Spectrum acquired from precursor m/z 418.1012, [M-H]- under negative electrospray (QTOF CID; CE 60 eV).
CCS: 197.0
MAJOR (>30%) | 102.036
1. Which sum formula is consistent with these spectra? C20H16F3N3O4
2. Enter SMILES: CCn1nc(C(=O)OCC(=O)Nc2ccccc2C(F)(F)F)c2ccccc2c1=O
